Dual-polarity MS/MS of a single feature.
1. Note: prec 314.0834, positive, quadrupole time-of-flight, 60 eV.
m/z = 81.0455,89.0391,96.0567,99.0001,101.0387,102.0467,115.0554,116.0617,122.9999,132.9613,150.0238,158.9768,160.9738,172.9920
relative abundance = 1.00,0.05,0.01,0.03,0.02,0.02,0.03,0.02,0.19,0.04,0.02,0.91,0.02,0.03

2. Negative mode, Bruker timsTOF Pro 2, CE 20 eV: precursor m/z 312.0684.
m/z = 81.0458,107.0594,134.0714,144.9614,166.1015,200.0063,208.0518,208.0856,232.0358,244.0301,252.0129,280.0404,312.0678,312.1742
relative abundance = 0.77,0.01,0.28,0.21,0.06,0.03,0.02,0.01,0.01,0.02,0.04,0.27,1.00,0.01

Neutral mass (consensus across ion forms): 313.0761 from 314.0834 as [M+H]+; 313.0757 from 312.0684 as [M-H]-
1. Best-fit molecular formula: C14H17Cl2N3O
2. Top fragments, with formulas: from the [M+H]+ precursor, 158.9768 C7H5Cl2+; 122.9999 C7H4Cl+; 81.0455 C4H5N2+
3. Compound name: [1-(3,4-dichlorophenyl)-3-methoxypropyl][(1H-pyrazol-3-yl)methyl]amine
4. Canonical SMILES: COCCC(NCc1cc[nH]n1)c1ccc(Cl)c(Cl)c1
